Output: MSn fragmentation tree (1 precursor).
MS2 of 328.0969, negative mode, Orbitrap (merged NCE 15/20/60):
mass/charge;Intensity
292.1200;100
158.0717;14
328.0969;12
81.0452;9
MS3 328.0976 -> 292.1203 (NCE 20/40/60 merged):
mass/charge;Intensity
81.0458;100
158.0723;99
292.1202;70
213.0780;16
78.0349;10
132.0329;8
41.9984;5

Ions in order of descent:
C16H15ClN5O- -(ClH)-> C16H14N5O-
adduct	[M+Cl]-
formula	C16H15N5O
smiles	c1ccc(C(=O)NCc2ccc(-n3ccnc3C)nc2)cn1
